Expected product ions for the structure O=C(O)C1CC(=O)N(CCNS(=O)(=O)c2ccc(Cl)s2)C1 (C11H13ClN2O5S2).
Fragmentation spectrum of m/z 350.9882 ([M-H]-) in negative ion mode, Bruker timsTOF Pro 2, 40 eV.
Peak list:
minor (≤ 5 %): 110.0248 [C5H4NO2-], 214.9961 [C7H7N2O2S2-] | intermediate (5–30 %): 80.9806 [C4HS-], 94.9836, 159.9532 [C4H2NO2S2-], 195.9299 [C4H3ClNO2S2-] | dominant (> 30 %): 202.9960 [C6H7N2O2S2-], 238.9730 [C6H8ClN2O2S2-]
